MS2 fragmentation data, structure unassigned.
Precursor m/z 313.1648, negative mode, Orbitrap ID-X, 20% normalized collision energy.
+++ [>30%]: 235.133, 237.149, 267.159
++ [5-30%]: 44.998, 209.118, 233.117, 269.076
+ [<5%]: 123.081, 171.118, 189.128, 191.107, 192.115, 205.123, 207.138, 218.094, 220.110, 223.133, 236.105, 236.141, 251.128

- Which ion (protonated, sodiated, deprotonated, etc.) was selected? [M+HCOO]-
- Molecular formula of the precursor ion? C16H25O6-
- Annotated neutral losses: CH2O2 (formic acid from the adduct) to 267.159
- Molecular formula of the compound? C15H24O4
- Superclass/class: Carbonyl compounds
- How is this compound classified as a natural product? Terpenoids / Sesquiterpenoids
- What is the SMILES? CC1=CC(=O)C2C(C)(C)CC(O)CC2(C)C1(O)CO
- Give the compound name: Ustusol b
